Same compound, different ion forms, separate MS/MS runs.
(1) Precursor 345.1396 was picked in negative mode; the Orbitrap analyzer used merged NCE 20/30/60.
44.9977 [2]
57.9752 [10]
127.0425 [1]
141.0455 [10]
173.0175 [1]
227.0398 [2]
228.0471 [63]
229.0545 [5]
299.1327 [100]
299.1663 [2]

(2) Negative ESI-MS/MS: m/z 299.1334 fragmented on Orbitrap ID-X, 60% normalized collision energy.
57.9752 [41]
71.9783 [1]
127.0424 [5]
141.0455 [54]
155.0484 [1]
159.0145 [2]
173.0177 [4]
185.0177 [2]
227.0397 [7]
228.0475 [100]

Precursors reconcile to 300.1414 from 345.1396 as [M+HCOO]-, 300.1407 from 299.1334 as [M-H]-.
Molecular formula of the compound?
C16H20N4S
Which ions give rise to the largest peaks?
from the [M-H]- precursor, 228.0475 C11H8N4S-; 227.0397 C11H7N4S-
Annotated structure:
CC(C)CCSc1nnc(-c2c[nH]c3ccccc23)n1C
